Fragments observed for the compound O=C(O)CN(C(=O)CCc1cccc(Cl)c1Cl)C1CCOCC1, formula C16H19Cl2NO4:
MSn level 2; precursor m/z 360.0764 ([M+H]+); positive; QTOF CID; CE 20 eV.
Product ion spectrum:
intense [over 30%]: 160.097 [C7H14NO3+]
moderate [5 to 30%]: 88.040 [C3H6NO2+] / 172.992 [C8H7Cl2+] / 200.987 [C9H7Cl2O+]
faint [up to 5%]: 76.040 [C2H6NO2+] / 114.092 [C6H12NO+] / 276.020 [C11H12Cl2NO3+] / 360.077 [C16H20Cl2NO4+]
